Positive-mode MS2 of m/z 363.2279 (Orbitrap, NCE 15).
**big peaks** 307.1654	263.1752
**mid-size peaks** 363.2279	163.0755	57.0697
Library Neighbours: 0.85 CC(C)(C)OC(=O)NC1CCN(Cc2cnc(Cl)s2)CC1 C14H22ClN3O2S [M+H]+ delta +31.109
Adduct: [M+H]+
Candidate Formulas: C20H30N2O4 (+0.2 ppm), C18H32F2N2OS (+0.8 ppm), C15H31ClN6O2 (+2.5 ppm), C14H31N6O3P (+3.0 ppm), C13H27FN8O3 (+4.4 ppm); 16 CHNOPSFCl formulas within 5 ppm
Formula: C20H30N2O4
Neutral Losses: C4H8 (butene) to 307.1654, C5H8O2 (a Boc group, as isobutene + CO2) to 263.1752
Smiles: COC(=O)Cc1ccc(CN2CCN(C(=O)OC(C)(C)C)C(C)C2)cc1
